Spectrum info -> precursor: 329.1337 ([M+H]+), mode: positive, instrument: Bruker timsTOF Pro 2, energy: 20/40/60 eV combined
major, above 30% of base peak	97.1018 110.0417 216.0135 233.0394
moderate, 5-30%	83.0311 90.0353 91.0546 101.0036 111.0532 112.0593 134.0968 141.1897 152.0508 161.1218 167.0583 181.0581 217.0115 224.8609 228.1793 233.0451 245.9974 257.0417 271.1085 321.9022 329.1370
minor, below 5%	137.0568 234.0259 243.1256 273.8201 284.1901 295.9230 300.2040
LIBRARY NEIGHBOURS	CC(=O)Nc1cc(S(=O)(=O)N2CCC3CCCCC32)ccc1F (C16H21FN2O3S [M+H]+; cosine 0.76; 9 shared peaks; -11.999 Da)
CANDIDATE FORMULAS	C15H21FN2O3S (+2.2 ppm), C12H26Cl2N4S (+2.7 ppm), C10H17ClN10O (-3.4 ppm), C13H23F2O5P (+4.0 ppm), C13H20F4N2OS (+9.7 ppm); 58 CHNOPSFCl formulas within 10 ppm
FORMULA	C15H21FN2O3S
FRAGMENTS	233.0394 C8H10FN2O3S+; 216.0135 C8H7FNO3S+; 152.0508 C8H7FNO+; 110.0417 C6H5FN+; 97.1018 C7H13+
GROUPS	amide; sulfonamide; benzene ring; aryl fluoride
NAME	N-(2-fluoro-5-{[(1-methylcyclopentyl)methyl]sulfamoyl}phenyl)acetamide
SMILES	CC(=O)Nc1cc(S(=O)(=O)NCC2(C)CCCC2)ccc1F
